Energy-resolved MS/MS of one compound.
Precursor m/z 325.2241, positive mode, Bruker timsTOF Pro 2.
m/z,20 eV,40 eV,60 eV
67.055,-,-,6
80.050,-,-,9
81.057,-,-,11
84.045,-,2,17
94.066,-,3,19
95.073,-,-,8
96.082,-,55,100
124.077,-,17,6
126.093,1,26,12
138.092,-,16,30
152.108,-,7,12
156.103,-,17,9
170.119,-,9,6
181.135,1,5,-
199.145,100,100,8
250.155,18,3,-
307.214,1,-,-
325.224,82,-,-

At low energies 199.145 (C10H19N2O2+) dominates the spectrum; 96.082 (C6H10N+) does so at high energies.
1. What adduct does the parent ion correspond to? [M+H]+
2. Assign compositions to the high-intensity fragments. 250.155 C13H20N3O2+; 199.145 C10H19N2O2+; 156.103 C8H14NO2+; 152.108 C9H14NO+; 138.092 C8H12NO+; 126.093 C7H12NO+; 124.077 C7H10NO+; 96.082 C6H10N+
3. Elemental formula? C16H28N4O3
4. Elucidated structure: CC(O)CNC(=O)C1CCN(Cc2noc(C(C)(C)C)n2)CC1
